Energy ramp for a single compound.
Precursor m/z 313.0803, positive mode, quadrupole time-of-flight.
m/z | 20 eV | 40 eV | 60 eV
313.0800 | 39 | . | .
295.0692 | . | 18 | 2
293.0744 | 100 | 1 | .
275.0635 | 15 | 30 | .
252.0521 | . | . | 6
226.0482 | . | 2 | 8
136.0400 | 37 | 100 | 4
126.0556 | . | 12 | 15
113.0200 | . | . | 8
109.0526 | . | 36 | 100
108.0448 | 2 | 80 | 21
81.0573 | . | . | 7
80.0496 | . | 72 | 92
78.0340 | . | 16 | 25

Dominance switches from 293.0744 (C14H11F2N2O3+) to 109.0526 (C6H7NO+) across the collision energy range.
{"adduct": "[M+H]+", "fragments": "295.0692 C14H10F3N2O2+, 293.0744 C14H11F2N2O3+, 109.0526 C6H7NO+, 108.0448 C6H6NO+, 80.0496 C5H6N+, 78.0340 C5H4N+", "formula": "C14H11F3N2O3", "smiles": "Cn1ccc(C(=O)Nc2cc(C(F)(F)F)ccc2O)cc1=O", "name": "N-[2-hydroxy-5-(trifluoromethyl)phenyl]-1-methyl-2-oxo-1,2-dihydropyridine-4-carboxamide"}
